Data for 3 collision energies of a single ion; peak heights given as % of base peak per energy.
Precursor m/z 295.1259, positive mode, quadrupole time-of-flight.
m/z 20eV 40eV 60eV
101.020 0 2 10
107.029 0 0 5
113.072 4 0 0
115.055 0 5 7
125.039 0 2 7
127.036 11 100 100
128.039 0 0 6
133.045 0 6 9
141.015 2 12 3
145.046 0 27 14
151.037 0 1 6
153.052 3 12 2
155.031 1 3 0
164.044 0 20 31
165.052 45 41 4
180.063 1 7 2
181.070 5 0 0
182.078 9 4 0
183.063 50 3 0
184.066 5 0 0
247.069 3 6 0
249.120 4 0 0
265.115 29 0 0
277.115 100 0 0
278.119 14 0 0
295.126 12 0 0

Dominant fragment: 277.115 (C15H15F2N2O+) at low energy, 127.036 (C7H5F2+) at high energy.
Q: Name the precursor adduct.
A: [M+H]+
Q: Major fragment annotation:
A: 277.115 C15H15F2N2O+, 265.115 C14H15F2N2O+, 183.063 C10H9F2O+, 165.052 C10H7F2+, 164.044 C10H6F2+, 153.052 C9H7F2+, 145.046 C7H7F2O+, 141.015 C7H3F2O+
Q: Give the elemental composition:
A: C15H16F2N2O2
Q: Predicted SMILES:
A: CC(C)(C#N)C(=O)NC1CCOC1c1ccc(F)c(F)c1
